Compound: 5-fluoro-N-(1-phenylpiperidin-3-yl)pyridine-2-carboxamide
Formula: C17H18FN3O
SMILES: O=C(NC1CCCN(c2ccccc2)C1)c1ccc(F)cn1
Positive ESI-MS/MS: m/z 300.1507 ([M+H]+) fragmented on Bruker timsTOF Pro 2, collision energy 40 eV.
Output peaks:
96.0253 (5), 104.0504 (18), 106.0662 (8), 118.0659 (10), 130.0660 (9), 132.0817 (40), 158.0975 (32), 160.1132 (100)
